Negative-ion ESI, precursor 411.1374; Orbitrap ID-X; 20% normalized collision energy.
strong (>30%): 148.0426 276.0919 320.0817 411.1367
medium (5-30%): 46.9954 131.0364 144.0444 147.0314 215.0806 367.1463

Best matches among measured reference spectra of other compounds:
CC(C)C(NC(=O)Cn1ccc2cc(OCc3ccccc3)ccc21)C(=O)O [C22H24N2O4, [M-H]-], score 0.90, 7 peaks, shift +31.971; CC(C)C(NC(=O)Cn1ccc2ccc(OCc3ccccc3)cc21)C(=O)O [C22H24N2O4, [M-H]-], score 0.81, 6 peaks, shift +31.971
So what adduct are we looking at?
[M-H]-
Enter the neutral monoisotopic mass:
412.1457
Possible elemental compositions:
C17H31Cl2N2O3P (-0.6 ppm), C12H28ClF2N4O5P (-1.7 ppm), C25H21ClN4 (-1.9 ppm), C22H24N2O4S (-2.4 ppm), C14H23ClF6N4O (-4.3 ppm); 91 CHNOPSFCl formulas within 5 ppm
Determine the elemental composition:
C22H24N2O4S
Assigned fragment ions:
367.1463 C21H23N2O2S-; 215.0806 C12H11N2O2-; 148.0426 C5H10NO2S-; 144.0444 C9H6NO-; 46.9954 CH3S-
What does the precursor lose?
CO2 (carbon dioxide) to 367.1463
Top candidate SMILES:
CSCCC(NC(=O)Cn1ccc2cc(OCc3ccccc3)ccc21)C(=O)O
